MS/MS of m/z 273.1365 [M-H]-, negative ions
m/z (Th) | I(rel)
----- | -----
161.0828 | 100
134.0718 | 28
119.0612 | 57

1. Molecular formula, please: C14H18N4O2
2. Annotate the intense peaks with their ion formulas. 161.0828 C8H9N4-, 134.0718 C7H8N3-
3. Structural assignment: Cc1[nH]c2ncnc(NC(=O)C3CCCOC3)c2c1C
4. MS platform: Bruker timsTOF Pro 2
5. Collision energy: 40 eV
6. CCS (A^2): 178.8
